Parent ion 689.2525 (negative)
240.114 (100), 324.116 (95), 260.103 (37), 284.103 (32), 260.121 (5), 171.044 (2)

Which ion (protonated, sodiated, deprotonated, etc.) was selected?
[2M-H]-
Give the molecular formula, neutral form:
C15H18F3N3O3
What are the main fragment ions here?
324.116 C15H16F2N3O3-, 260.121 C14H15FN3O-, 240.114 C14H14N3O-
Molecular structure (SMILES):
O=C(CC(F)(F)F)NCC1CCCN(c2cccc(C(=O)O)n2)C1
Instrument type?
Bruker timsTOF Pro 2
Which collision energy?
60 eV
CCS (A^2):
255.3
